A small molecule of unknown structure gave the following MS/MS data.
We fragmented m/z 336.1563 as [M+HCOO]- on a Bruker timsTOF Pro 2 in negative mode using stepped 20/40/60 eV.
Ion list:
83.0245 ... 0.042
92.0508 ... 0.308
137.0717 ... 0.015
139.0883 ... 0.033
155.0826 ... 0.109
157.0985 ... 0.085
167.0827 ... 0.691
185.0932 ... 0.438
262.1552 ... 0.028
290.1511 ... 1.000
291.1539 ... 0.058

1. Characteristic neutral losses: CH2O2 (formic acid from the adduct) to 290.1511
2. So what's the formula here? C15H21N3O3
3. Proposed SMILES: O=C(CN1CCCCC(O)C1=O)NCCc1ccncc1
